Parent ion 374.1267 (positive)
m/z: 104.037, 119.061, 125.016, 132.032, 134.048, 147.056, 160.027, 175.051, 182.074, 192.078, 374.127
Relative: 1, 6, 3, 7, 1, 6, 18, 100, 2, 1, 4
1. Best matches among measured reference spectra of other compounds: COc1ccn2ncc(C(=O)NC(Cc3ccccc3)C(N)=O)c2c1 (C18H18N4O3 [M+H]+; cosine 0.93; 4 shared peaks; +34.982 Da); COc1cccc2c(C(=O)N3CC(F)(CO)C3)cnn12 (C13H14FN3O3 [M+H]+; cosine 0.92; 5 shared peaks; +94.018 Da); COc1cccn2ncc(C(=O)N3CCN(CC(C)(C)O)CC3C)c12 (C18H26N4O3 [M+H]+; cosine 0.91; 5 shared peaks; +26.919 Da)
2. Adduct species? [M+H]+
3. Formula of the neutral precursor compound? C19H20ClN3O3
4. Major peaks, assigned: 175.051 C9H7N2O2+, 147.056 C8H7N2O+, 119.061 C7H7N2+
5. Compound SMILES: O(C)c1cccc2c(C(=O)NC(C)(CO)Cc3ccc(Cl)cc3)cnn12
6. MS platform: Bruker timsTOF Pro 2
7. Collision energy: 20/40/60 eV combined
8. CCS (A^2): 187.7
